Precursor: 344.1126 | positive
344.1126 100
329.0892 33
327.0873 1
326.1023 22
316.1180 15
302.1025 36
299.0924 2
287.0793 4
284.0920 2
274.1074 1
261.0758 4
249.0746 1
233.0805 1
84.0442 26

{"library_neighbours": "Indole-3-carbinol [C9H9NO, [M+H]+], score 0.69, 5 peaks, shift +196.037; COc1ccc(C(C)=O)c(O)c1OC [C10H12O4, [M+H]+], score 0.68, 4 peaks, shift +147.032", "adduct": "[M+H]+", "neutral_mass": "343.1056", "formula": "C18H17NO6", "class": "Benzenoids / Benzene and substituted derivatives", "name": "Usenamine A", "smiles": "CC(=O)c1c(O)c(C)c(O)c2c1OC1=CC(=O)C(=C(C)N)C(=O)C12C", "reported_from": "Dolichousnea longissima", "instrument": "Orbitrap ID-X", "collision_energy": "20% (normalized)"}
